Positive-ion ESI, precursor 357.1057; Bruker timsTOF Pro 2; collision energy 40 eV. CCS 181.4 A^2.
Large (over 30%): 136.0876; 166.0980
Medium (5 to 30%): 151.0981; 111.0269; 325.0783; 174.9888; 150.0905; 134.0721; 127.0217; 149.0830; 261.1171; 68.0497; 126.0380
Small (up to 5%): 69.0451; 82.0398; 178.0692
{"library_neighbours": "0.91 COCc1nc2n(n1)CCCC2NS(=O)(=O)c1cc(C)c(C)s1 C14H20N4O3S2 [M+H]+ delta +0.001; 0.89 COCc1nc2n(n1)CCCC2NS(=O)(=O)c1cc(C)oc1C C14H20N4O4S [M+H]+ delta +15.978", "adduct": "[M+H]+", "formula": "C14H20N4O3S2", "fragments": "325.0783 C13H17N4O2S2+, 166.0980 C8H12N3O+, 151.0981 C7H11N4+, 136.0876 C7H10N3+, 111.0269 C6H7S+", "neutral_losses": "CH4O (methanol) to 325.0783", "smiles": "s1c(C)cc(S(=O)(=O)NC2CCCn3nc(COC)nc32)c1C"}
